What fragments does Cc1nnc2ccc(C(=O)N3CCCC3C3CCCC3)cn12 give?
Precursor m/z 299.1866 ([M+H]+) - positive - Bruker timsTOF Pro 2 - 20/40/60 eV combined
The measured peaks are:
dominant [30-100%]: 162.0666 299.1875. intermediate [5-30%]: 110.0716 133.0640 134.0713 138.1281. minor [0-5%]: 93.0450.
